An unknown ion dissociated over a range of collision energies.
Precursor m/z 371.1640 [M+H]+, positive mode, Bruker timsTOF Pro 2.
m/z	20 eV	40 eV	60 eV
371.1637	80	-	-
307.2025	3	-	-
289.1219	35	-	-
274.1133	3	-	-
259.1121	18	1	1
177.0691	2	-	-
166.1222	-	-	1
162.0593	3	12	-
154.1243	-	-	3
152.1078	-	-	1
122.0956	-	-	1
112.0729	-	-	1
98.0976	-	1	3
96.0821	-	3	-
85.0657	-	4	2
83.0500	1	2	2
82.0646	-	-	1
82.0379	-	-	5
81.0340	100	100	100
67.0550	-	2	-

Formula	C17H26N2O5S
Smiles	O=C(C1CCOCC1)N1CCCC(CS(=O)(=O)NCc2ccco2)C1
